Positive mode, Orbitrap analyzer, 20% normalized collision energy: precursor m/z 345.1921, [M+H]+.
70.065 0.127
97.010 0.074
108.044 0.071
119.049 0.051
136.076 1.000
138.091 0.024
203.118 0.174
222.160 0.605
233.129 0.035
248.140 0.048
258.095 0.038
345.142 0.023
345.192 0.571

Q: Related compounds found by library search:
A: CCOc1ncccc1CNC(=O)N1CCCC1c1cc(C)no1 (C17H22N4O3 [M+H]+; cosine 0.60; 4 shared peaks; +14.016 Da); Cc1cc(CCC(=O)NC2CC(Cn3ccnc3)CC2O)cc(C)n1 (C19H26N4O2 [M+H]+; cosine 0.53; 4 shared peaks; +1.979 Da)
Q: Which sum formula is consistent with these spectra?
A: C18H24N4O3
Q: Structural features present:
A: tertiary amine, urea, pyridine, pyrrolidine, furan
Q: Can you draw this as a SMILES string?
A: CCOc1ccc(CN2CCC(NC(=O)NCc3ccco3)C2)cn1
Q: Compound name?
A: 3-{1-[(6-ETHOXYPYRIDIN-3-YL)METHYL]PYRROLIDIN-3-YL}-1-[(FURAN-2-YL)METHYL]UREA
